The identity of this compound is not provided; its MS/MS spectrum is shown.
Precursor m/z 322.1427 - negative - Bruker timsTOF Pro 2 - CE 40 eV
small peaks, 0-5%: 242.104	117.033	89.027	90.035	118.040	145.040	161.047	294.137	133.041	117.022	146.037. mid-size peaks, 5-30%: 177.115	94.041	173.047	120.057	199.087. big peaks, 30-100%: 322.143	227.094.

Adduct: [M-H]-
Neutral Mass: 323.1495
Precursor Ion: C16H16N7O-
Fragments: 242.104 C12H12N5O-, 227.094 C12H11N4O-, 177.115 C9H13N4-, 173.047 C8H5N4O-, 120.057 C6H6N3-, 94.041 C4H4N3-, 90.035 C6H4N-
Formula: C16H17N7O
Rdbe: 12
Groups: amide, benzene ring, piperidine
Smiles: O=C(c1ccc2[nH]nnc2c1)N1CCC(Nc2cccnn2)CC1
